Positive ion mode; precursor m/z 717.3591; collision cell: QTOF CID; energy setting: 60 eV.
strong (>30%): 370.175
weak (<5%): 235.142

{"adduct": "[2M+Na]+", "formula": "C18H25N3O4", "smiles": "CCC(O)CN1CCN(C(=O)CCn2c(=O)oc3ccccc32)CC1"}
